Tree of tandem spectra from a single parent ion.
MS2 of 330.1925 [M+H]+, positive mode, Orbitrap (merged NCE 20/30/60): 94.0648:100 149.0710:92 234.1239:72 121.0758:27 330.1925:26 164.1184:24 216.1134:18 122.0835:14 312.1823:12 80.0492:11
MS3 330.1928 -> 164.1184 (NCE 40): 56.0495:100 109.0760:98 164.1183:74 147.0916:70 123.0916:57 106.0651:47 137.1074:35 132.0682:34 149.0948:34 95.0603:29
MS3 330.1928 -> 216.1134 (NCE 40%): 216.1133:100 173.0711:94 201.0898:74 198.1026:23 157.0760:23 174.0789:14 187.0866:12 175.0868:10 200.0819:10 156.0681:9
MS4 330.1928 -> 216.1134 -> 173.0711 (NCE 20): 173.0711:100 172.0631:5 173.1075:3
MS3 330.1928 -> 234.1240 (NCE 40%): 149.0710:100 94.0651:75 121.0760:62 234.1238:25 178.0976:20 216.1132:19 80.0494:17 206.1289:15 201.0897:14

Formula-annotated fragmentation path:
C17H24N5O2+ -(C8H10N2O2)-> C9H14N3+
C17H24N5O2+ -(C5H10N2O)-> C12H14N3O+ -(C2H5N)-> C10H9N2O+
C17H24N5O2+ -(C5H8N2)-> C12H16N3O2+
{"formula": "C17H23N5O2", "smiles": "Cc1c(C2OCCC2NC(=O)c2ccnc(N(C)C)c2)cnn1C"}
